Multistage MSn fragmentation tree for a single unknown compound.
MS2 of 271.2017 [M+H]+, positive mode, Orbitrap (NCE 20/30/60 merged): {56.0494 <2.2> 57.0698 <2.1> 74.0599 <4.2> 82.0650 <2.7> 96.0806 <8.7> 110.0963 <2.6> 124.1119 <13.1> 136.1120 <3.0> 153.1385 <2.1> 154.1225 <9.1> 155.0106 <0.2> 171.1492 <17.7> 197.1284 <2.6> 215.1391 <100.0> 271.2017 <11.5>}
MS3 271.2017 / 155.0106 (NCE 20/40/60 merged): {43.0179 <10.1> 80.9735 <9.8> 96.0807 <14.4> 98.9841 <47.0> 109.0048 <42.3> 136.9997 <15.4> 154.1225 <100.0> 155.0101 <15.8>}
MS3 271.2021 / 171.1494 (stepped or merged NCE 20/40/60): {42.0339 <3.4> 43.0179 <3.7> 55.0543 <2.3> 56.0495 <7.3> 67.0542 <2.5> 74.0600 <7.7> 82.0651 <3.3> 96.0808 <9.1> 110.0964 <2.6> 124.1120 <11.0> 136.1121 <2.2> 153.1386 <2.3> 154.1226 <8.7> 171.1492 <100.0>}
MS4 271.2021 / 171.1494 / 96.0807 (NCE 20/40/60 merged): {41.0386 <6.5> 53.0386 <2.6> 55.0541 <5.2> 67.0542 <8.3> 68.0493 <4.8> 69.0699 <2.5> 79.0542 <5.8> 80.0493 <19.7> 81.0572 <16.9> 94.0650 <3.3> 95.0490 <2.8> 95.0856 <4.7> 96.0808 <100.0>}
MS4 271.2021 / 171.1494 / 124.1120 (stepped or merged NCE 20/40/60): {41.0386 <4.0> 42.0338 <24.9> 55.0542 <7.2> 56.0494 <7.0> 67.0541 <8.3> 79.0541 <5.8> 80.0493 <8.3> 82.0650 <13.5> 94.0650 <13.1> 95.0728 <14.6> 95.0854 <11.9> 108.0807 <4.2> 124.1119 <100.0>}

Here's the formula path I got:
C14H27N2O3+, minus C5H8O2 gives C9H19N2O+, minus C3H9NO gives C6H10N+
C14H27N2O3+, minus C5H8O2 gives C9H19N2O+, minus CH5NO gives C8H14N+
Suggest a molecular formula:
C14H26N2O3
Which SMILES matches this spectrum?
CC1OCC2(CCNCC2)C1NC(=O)OC(C)(C)C
